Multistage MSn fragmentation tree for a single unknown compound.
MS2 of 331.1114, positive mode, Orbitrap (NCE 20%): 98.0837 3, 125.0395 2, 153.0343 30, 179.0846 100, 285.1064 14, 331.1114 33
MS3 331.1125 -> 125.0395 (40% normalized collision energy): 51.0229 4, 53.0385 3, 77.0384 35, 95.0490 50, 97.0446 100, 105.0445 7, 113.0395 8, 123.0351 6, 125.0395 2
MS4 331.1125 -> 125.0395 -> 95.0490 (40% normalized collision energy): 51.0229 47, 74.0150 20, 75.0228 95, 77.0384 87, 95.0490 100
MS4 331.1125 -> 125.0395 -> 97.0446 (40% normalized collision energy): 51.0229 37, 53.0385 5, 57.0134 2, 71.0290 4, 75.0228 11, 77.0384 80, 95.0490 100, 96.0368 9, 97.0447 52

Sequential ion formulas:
C14H20FN2O4S+ -(C7H14N2O3S)-> C7H6FO+ -(CO)-> C6H6F+
- Determine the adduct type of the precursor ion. [M+H]+
- From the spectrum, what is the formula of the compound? C14H19FN2O4S
- Structure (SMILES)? CS(=O)(=O)N1CCCN(C(C(=O)O)c2ccc(F)cc2)CC1
